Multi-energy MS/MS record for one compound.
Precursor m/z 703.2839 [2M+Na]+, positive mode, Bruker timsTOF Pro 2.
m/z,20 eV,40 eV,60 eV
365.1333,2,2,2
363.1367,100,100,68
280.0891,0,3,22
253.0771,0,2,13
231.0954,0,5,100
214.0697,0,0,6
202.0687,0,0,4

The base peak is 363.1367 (C17H20N6NaS+) when the collision energy is low and 231.0954 (C13H15N2S+) when it is high.
What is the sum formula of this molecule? C17H20N6S. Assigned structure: c1ccc2sc(C3CCCCN3Cc3nnnn3C3CC3)nc2c1.
